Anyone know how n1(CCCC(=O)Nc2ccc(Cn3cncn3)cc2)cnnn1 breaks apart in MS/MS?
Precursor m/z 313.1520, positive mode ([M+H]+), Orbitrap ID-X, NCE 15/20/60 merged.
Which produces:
244.1194   100% (C12H14N5O+), 106.0647   59% (C7H8N+), 69.0331   13% (C4H5O+), 56.0492   12% (C3H6N+), 139.0611   9% (C5H7N4O+), 111.0549   6%, 132.0440   5% (C8H6NO+), 83.0600   3%, 174.0911   3% (C11H12NO+), 41.0384   3% (C3H5+),
313.1509   2% (C14H17N8O+)
